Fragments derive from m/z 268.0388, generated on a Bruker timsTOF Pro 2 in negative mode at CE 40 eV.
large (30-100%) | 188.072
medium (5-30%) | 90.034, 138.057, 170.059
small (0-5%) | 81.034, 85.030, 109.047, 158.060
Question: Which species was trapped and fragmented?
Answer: [M-H]-
Question: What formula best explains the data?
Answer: C12H12ClNO4
Question: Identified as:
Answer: 2-chloro-5-(oxolane-3-amido)benzoic acid
Question: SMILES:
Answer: OC(=O)c1cc(NC(=O)C2CCOC2)ccc1Cl
